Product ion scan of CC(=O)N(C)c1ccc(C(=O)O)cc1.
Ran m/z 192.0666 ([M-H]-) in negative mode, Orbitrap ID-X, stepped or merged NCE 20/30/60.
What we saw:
1) 148.077 [100]
2) 106.066 [47]
3) 41.003 [39]
4) 192.066 [30]
5) 72.045 [14]
6) 92.050 [10]
7) 133.053 [7]
8) 91.042 [4]
9) 118.029 [3]
10) 59.014 [2]
